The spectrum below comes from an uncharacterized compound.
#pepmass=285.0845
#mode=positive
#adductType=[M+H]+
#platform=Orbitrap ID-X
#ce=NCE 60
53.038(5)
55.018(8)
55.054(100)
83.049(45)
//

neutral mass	284.0773
precursor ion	C13H12F3N2O2+
fragments	55.054 C4H7+, 53.038 C4H5+
formula	C13H11F3N2O2
rdbe	8
groups	benzene ring; trifluoromethyl
smiles	CC1CC1c1nc(-c2ccccc2OC(F)(F)F)no1
